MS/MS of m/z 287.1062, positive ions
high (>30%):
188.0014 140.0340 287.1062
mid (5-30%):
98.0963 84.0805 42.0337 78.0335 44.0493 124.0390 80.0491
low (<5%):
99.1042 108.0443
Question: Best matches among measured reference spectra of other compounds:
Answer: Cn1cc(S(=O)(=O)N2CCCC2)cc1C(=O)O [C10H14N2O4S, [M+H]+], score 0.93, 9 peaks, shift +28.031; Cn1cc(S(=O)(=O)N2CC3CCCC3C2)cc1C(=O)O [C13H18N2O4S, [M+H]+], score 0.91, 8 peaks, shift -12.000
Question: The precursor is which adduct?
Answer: [M+H]+
Question: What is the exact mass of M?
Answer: 286.0987
Question: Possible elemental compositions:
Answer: C12H18N2O4S (+0.7 ppm), C10H20FO6P (+2.7 ppm), C13H11FN6O (+3.8 ppm); 20 CHNOPSFCl formulas within 5 ppm
Question: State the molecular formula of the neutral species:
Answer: C12H18N2O4S
Question: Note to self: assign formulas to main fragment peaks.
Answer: 188.0014 C6H6NO4S+, 124.0390 C6H6NO2+, 98.0963 C6H12N+, 84.0805 C5H10N+, 80.0491 C5H6N+, 78.0335 C5H4N+, 44.0493 C2H6N+, 42.0337 C2H4N+
Question: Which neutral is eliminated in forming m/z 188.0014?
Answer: C6H13N
Question: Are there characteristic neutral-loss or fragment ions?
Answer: 84.0805 = tetrahydropyridinium (piperidine type)
Question: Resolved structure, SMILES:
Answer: CC1CCCN(S(=O)(=O)c2cc(C(=O)O)n(C)c2)C1
Question: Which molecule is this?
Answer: 1-METHYL-4-[(3-METHYLPIPERIDIN-1-YL)SULFONYL]-1H-PYRROLE-2-CARBOXYLIC ACID
Question: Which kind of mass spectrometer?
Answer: Orbitrap ID-X
Question: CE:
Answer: stepped or merged NCE 20/30/60
